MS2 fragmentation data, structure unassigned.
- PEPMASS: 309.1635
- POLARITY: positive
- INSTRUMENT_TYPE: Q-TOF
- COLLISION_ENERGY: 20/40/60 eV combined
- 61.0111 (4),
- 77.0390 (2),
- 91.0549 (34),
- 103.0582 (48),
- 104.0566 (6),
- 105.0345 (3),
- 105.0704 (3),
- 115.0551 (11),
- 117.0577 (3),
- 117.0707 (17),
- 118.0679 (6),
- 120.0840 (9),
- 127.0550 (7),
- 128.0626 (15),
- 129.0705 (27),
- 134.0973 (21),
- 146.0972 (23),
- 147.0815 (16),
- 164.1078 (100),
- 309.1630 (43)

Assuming [M+H]+, what neutral mass results? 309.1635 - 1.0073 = 308.1562 Da.
formula_candidates=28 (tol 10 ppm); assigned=C16H24N2O2S; error=+1.2 ppm; rdbe=6
Subformula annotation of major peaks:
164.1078 C10H14NO+, loss of C6H11NOS
147.0815 C10H11O+, loss of C6H14N2OS
146.0972 C10H12N+, loss of C6H13NO2S
134.0973 C9H12N+, loss of C7H13NO2S
129.0705 C10H9+, loss of C6H16N2O2S
128.0626 C10H8+, loss of C6H17N2O2S
117.0707 C9H9+, loss of C7H16N2O2S
103.0582 C5H11S+, loss of C11H14N2O2
91.0549 C7H7+, loss of C9H18N2O2S; benzyl/tropylium
This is 3-[1-(methylsulfanyl)butan-2-yl]-1-(2-phenyloxolan-3-yl)urea (C16H24N2O2S): CCC(CSC)NC(=O)NC1CCOC1c1ccccc1
